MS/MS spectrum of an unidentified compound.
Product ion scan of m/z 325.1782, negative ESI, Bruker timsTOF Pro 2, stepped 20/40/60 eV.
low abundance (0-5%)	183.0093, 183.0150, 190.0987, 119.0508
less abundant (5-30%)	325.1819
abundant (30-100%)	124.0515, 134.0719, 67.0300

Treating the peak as [M-H]- leaves a neutral of 325.1782 + 1.0073 = 326.1855 Da.
formula_candidates=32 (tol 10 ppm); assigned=C17H22N6O; error=-0.1 ppm; rdbe=10
Main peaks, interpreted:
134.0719 C7H8N3-, loss of C10H13N3O
124.0515 C5H6N3O-, loss of C12H15N3
67.0300 C3H3N2-, loss of C14H18N4O
Substructure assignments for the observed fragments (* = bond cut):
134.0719 *N(*)c1ccnc(C2CC2)n1
124.0515 *n1ccc(C(=O)NC)n1
67.0300 *c1ccn(*)n1
Spectrum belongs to 1-[1-(2-cyclopropylpyrimidin-4-yl)piperidin-3-yl]-N-methyl-1H-pyrazole-3-carboxamide (C17H22N6O); structure given as CNC(=O)c1ccn(C2CCCN(c3ccnc(C4CC4)n3)C2)n1.
